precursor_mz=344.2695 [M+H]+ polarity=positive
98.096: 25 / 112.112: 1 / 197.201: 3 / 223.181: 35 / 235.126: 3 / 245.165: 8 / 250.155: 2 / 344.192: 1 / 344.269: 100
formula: C21H33N3O
smiles: Cc1cccc(NC(=O)N2CCC(CN3CCCC(C)C3)CC2)c1C
instrument: Orbitrap ID-X
collision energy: NCE 20%
